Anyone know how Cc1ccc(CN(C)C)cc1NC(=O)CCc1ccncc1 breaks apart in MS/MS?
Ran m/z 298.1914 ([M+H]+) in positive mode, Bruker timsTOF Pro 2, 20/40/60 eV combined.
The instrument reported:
{77.039, 11%}; {79.055, 4%}; {80.050, 5%}; {91.055, 7%}; {93.070, 11%}; {94.065, 3%}; {105.057, 4%}; {106.066, 66%}; {120.081, 80%}; {134.061, 6%}; {142.066, 4%}; {160.076, 6%}; {253.134, 100%}; {255.146, 5%}; {298.192, 56%}
CCS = 165.1
